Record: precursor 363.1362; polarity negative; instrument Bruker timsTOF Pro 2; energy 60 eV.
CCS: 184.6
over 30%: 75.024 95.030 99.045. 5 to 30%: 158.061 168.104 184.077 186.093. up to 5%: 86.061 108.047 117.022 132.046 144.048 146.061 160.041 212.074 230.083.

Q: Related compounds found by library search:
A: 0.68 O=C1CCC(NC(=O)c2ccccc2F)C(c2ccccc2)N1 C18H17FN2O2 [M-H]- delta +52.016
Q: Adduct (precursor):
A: [M-H]-
Q: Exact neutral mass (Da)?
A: 364.1435
Q: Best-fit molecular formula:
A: C18H21FN2O5
Q: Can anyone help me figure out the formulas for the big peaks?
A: 99.045 C5H7O2-; 95.030 C6H4F-; 75.024 C6H3-
Q: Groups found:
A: carboxylic acid; amide; benzene ring; piperidine; morpholine; aryl fluoride
Q: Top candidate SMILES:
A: O=C(O)c1ccc(C(=O)N2CCCC(C(=O)N3CCOCC3)C2)c(F)c1
